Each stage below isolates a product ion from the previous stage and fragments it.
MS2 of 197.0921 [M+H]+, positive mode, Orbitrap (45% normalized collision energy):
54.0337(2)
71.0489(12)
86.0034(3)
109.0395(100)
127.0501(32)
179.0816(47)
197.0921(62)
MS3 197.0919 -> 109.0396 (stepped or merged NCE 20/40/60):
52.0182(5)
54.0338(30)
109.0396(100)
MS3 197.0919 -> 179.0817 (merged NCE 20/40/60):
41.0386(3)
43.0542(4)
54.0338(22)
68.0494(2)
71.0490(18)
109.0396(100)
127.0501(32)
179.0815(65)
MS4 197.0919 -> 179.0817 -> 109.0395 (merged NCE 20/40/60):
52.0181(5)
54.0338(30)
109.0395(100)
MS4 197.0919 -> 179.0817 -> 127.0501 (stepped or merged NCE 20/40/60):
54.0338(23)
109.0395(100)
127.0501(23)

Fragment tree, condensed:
C9H13N2O3+ -(C4H8O2)-> C5H5N2O+
C9H13N2O3+ -(H2O)-> C9H11N2O2+ -(C4H6O)-> C5H5N2O+
C9H13N2O3+ -(H2O)-> C9H11N2O2+ -(C4H4)-> C5H7N2O2+
1. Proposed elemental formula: C9H12N2O3
2. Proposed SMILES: Cn1nc(C(=O)O)cc1C1CCCO1
